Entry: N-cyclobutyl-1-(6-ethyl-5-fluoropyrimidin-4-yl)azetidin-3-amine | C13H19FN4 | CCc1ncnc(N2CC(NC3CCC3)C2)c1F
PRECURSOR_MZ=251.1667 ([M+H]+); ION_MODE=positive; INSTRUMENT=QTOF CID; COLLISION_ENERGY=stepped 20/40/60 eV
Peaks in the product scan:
5–30 %: m/z 125.0521 168.0941 142.0787 165.0710 223.1360 197.1205 98.0412
> 30 %: m/z 251.1678 180.0943 110.0974 154.0787
